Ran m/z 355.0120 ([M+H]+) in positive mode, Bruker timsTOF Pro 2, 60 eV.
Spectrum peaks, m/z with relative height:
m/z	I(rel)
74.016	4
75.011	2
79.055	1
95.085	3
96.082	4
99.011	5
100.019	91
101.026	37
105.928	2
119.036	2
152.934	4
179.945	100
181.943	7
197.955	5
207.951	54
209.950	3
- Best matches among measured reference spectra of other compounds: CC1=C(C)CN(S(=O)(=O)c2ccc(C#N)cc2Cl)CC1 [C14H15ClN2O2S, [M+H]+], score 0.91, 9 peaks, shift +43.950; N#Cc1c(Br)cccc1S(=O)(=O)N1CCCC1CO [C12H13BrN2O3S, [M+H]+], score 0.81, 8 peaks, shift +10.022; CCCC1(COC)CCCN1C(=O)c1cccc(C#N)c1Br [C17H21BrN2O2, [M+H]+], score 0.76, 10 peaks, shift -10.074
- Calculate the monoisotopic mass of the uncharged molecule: 354.0038
- Neutral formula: C14H15BrN2O2S
- What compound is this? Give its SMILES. CC1=C(C)CN(S(=O)(=O)c2ccc(C#N)c(Br)c2)CC1
